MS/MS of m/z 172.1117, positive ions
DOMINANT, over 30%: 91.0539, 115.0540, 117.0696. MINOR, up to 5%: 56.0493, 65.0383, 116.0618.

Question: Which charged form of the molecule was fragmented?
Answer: [M+H]+
Question: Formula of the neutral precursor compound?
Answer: C12H13N
Question: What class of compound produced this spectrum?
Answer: Indanes
Question: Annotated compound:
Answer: rasagiline
Question: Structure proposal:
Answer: C#CCNC1CCc2ccccc21
Question: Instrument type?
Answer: Orbitrap ID-X
Question: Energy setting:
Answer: 60% (normalized)
